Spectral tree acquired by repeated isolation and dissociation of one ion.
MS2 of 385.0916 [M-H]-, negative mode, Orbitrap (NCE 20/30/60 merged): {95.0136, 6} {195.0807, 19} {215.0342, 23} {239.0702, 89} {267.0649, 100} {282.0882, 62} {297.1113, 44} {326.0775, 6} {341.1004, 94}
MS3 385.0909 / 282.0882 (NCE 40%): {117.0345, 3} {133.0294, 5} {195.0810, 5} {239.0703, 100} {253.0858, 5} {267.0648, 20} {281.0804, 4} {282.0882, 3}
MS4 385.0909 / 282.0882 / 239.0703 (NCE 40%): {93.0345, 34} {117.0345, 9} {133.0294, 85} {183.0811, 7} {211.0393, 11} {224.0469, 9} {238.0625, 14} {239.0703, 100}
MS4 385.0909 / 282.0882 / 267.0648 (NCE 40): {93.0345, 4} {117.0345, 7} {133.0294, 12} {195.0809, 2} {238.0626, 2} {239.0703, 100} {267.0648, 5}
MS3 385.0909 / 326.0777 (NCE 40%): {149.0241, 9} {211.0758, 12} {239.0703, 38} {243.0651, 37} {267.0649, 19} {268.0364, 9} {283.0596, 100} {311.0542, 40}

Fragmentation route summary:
C20H17O8-, minus C3H3O4 gives C17H14O4-, minus C2H3O gives C15H11O3-
C20H17O8-, minus C3H3O4 gives C17H14O4-, minus CH3 gives C16H11O4-
C20H17O8-, minus C2H3O2 gives C18H14O6-
Give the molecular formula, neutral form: C20H18O8
Chemical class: Benzenoids > Benzene and substituted derivatives > Biphenyls and derivatives
Proposed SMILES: COc1cc(C2=CC(=O)OC2CC(=O)O)c(OC)c(O)c1-c1ccc(O)cc1
